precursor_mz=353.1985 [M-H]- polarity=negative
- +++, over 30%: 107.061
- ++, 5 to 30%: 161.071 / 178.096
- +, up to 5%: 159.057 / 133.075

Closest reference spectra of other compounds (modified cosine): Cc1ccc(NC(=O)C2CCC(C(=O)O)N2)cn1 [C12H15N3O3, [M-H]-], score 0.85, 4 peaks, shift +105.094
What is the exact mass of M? 354.2056
Elemental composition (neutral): C20H26N4O2
For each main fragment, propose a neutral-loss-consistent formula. 178.096 C9H12N3O-; 161.071 C9H9N2O-; 159.057 C9H7N2O-; 107.061 C6H7N2-
Functional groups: amide; tertiary amine; benzene ring; pyridine
What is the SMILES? c1ccc(C)nc1NC(=O)CCNC(=O)C(c1ccccc1)N(C)CC
MS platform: Bruker timsTOF Pro 2
Which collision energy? 40 eV
Collision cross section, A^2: 187.8
